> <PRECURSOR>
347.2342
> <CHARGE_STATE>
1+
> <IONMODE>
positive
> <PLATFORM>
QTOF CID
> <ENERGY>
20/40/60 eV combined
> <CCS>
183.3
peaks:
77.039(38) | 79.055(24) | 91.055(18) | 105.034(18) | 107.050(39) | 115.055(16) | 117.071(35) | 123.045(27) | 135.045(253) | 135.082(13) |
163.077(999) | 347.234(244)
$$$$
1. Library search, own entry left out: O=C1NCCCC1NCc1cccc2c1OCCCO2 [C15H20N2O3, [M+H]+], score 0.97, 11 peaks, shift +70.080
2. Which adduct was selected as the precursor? [M+H]+
3. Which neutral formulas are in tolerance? C17H31FN2O4 (+0.4 ppm), C13H30N8OS (+1.7 ppm), C20H30N2O3 (+3.7 ppm), C15H28F2N6O (-6.8 ppm), C20H33ClF2 (+8.8 ppm); 19 CHNOPSFCl formulas within 10 ppm
4. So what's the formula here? C20H30N2O3
5. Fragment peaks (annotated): 163.077 C10H11O2+, 135.045 C8H7O2+, 117.071 C9H9+, 107.050 C7H7O+, 77.039 C6H5+
6. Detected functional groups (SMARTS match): amide, secondary amine, benzene ring, piperidine
7. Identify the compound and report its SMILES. CC(C)C(=O)N1CCC(NCc2cccc3c2OCCCO3)C(C)C1
